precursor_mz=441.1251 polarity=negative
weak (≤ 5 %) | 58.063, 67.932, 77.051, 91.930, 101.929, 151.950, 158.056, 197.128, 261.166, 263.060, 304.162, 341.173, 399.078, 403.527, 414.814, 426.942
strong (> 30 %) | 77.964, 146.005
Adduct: [M+HCOO]-
Formula: C20H20N4O3S
Fragments: 77.964 NO2S-
Smiles: NS(=O)(=O)c1cnn(CC(=O)N2CCc3ccccc3C2c2ccccc2)c1
Instrument: Bruker timsTOF Pro 2
Collision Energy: 60 eV
Ccs: 279.2
